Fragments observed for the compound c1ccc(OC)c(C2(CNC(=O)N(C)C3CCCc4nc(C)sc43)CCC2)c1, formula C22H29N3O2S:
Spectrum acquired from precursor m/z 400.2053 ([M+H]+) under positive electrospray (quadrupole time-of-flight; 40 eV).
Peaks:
111.0272, 99; 121.0656, 187; 126.0380, 95; 152.0538, 999; 175.1124, 92; 183.0961, 390; 372.1750, 167; 400.2060, 149
